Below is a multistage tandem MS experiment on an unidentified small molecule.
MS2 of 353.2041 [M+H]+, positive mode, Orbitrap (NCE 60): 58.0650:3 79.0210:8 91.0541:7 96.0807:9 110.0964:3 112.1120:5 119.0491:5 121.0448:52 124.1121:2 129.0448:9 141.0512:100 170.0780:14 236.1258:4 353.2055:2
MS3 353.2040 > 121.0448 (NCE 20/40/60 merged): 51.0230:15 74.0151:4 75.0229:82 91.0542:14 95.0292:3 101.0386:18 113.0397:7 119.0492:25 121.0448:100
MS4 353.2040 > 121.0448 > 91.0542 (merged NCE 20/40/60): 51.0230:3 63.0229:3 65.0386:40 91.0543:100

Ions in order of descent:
C19H27F2N2O2+ -(C11H21FN2O2)-> C8H6F+
Formula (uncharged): C19H26F2N2O2. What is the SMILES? CCN1CC2(CCN(CCc3cc(F)ccc3F)CC2)OC(C)C1=O.
